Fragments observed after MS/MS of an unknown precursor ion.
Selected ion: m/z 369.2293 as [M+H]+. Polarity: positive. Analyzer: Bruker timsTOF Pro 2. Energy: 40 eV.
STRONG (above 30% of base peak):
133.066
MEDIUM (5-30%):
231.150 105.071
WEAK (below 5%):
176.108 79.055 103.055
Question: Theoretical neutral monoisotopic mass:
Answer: 368.2212
Question: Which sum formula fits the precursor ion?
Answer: C21H29N4O2+
Question: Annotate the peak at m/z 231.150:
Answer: C14H19N2O+
Question: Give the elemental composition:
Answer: C21H28N4O2
Question: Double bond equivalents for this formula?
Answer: 10
Question: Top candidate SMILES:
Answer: O=C(c1ccc(CC)cc1)N1CCN(Cc2nc(C3CCCC3)no2)CC1
